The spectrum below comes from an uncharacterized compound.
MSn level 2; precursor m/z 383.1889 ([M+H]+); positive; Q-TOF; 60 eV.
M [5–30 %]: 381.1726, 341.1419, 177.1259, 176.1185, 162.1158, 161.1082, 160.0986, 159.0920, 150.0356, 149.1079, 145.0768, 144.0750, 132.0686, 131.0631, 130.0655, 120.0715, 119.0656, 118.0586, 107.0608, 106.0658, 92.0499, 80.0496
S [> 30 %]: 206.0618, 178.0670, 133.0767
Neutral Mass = 382.1805
Precursor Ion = C21H24FN4O2+
Fragments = 206.0618 C11H9FNO2+; 178.0670 C10H9FNO+; 150.0356 C8H5FNO+
Formula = C21H23FN4O2
Rdbe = 12
Groups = amide, lactam, aniline nitrogen, benzene ring, pyridine, pyrrolidine, aryl fluoride
Smiles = O=C(NCc1ccnc(N2CCCC2)c1)c1cc(N2CCCC2=O)ccc1F
Name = 2-fluoro-5-(2-oxopyrrolidin-1-yl)-N-{[2-(pyrrolidin-1-yl)pyridin-4-yl]methyl}benzamide
